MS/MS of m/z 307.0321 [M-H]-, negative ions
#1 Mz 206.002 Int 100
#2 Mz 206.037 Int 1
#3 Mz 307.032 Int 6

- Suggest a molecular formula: C12H12N4O2S2
- Structure, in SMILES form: CCCc1nnc(NC2=NS(=O)(=O)c3ccccc32)s1
- Instrument: Orbitrap ID-X
- Collision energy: NCE 45%
